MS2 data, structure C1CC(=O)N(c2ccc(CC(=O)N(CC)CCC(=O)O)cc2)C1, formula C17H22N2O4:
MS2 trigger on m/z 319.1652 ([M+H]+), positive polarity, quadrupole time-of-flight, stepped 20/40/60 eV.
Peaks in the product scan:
# Large (> 30 %)
174.092 [C11H12NO+]	118.087 [C5H12NO2+]	301.156 [C17H21N2O3+]
# Medium (5–30 %)
202.087 [C12H12NO2+]	259.145 [C15H19N2O2+]	106.066 [C7H8N+]	319.166 [C17H23N2O4+]	131.086 [C10H11+]
# Small (≤ 5 %)
119.073 [C8H9N+]	146.097 [C10H12N+]	220.097 [C12H14NO3+]
Ion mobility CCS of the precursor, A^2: 166.1
